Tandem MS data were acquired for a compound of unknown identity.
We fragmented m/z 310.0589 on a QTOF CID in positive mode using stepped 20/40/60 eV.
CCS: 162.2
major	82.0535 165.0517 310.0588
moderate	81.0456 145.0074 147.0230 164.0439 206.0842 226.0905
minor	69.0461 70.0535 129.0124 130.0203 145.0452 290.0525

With [M+H]+ as the ion type, we get M = 310.0589 - 1.0073 = 309.0516.
Taking C9H10F3N5O2S from the 64 candidates at 10 ppm (+2.9 ppm error, RDBE 6).
Product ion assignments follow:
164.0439 C5H5F3N3+, loss of C4H6N2O2S
147.0230 C4H7N2O2S+, loss of C5H4F3N3
145.0074 C4H5N2O2S+, loss of C5H6F3N3
130.0203 C4H2F2N3+, loss of C5H9FN2O2S
82.0535 C4H6N2+, loss of C5H5F3N3O2S
Give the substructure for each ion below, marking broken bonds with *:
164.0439 *Nc1cn(C)nc1C(F)(F)F
147.0230 *S(=O)(=O)c1cnn(C)c1
145.0074 *S(=O)(=O)c1cnn(C)c1
82.0535 *c1cnn(C)c1
The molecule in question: 1-methyl-N-[1-methyl-3-(trifluoromethyl)-1H-pyrazol-4-yl]-1H-pyrazole-4-sulfonamide (C9H10F3N5O2S), SMILES Cn1cc(S(=O)(=O)Nc2cn(C)nc2C(F)(F)F)cn1.
